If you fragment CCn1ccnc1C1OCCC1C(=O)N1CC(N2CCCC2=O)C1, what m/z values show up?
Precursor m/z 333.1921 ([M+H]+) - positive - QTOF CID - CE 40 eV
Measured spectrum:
S (>30%): [97.029 [C5H5O2+], 124.077 [C7H10NO+], 142.087 [C7H12NO2+], 193.098 [C10H13N2O2+]]
M (5-30%): [96.081 [C6H10N+], 97.077 [C5H9N2+], 98.061 [C5H8NO+], 112.076 [C6H10NO+], 125.073 [C6H9N2O+], 141.104 [C7H13N2O+], 147.093 [C9H11N2+], 149.108 [C9H13N2+], 162.105 [C9H12N3+], 163.088 [C9H11N2O+], 167.082 [C8H11N2O2+], 175.087 [C10H11N2O+], 237.125 [C12H17N2O3+], 247.156 [C13H19N4O+]]
W (<5%): [109.077 [C6H9N2+], 123.056 [C6H7N2O+]]
Collision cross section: 175.1
